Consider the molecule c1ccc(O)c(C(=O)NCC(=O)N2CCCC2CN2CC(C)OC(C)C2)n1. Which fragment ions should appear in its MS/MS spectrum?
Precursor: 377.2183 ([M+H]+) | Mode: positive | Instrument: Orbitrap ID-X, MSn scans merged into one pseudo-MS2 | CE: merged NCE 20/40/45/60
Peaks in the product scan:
strong (>30%): 112.0393 112.0756 141.1022 151.0502 262.1187
medium (5-30%): 84.0807 96.0807 140.0342
